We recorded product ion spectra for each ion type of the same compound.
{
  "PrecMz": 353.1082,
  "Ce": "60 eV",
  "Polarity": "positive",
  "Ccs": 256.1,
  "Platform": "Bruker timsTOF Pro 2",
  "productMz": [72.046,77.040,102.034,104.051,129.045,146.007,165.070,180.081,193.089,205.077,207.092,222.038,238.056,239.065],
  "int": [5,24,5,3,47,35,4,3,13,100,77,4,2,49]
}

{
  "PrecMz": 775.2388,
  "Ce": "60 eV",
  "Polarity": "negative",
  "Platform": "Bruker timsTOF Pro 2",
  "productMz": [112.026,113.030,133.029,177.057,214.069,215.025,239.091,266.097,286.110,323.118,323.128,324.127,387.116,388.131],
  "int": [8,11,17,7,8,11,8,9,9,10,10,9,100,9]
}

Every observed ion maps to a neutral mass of 388.1221 from 353.1082 as [M+H-2H2O]+; 388.1230 from 775.2388 as [2M-H]-.
Candidate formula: C20H18F2N2O4
For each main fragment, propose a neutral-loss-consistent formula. from the [2M-H]- precursor, 387.116 C20H17F2N2O4-
Tentative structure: CNC(=O)CN(Cc1ccc(C(F)F)cc1)C(=O)c1cccc2c1OC(=O)C2
